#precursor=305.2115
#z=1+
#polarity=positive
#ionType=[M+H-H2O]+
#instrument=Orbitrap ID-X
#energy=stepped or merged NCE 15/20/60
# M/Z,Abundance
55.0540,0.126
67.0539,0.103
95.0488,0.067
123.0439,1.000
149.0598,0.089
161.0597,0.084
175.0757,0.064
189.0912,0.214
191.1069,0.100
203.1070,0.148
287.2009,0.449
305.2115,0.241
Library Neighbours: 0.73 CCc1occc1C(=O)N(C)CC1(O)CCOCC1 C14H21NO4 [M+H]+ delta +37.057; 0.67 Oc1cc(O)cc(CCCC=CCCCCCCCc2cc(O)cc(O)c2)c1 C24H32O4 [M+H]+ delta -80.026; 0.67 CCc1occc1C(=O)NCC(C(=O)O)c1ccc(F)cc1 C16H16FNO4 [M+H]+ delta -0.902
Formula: C19H30O4
Fragments: 287.2009 C19H27O2+; 203.1070 C13H15O2+; 189.0912 C12H13O2+; 123.0439 C7H7O2+; 55.0540 C4H7+
Neutral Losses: H2O (water) to 287.2009
Class: Fatty Acyls / Fatty alcohols
Smiles: CC(O)CCCCCCCCCC(=O)Cc1cc(O)cc(O)c1
